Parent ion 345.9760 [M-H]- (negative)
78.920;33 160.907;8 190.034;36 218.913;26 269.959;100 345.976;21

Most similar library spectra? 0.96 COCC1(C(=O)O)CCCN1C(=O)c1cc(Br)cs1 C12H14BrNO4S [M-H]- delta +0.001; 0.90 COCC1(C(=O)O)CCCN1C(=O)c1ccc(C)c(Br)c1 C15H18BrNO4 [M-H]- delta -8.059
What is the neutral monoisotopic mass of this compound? 346.9827
Formula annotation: C12H14BrNO4S
Which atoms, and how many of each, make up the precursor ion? C12H13BrNO4S-
Which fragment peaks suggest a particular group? 78.920 = bromide
Structural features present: carboxylic acid, amide, methoxy, pyrrolidine, thiophene, aryl bromide
Best-matching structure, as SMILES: s1ccc(Br)c1C(=O)N1CCCC1(COC)C(=O)O
MS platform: Bruker timsTOF Pro 2
CE: 20 eV
Collision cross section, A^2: 163.2
